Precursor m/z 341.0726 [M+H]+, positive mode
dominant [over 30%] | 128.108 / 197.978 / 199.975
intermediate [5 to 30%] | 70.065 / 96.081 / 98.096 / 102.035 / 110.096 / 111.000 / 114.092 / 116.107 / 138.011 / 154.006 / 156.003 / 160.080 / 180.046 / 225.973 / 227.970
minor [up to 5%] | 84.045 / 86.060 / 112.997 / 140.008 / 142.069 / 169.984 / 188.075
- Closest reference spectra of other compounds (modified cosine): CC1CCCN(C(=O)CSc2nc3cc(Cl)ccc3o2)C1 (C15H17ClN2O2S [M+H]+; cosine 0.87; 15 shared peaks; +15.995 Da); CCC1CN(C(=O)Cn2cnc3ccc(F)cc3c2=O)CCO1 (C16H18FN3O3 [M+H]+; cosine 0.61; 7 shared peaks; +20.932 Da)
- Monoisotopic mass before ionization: 340.0648
- Deduce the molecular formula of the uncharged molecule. C15H17ClN2O3S
- Enter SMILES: C(=O)(CSc1nc2cc(Cl)ccc2o1)N1CC(C)OC(C)C1
- MS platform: Bruker timsTOF Pro 2
- CE: 40 eV
- Collision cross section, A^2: 178.6
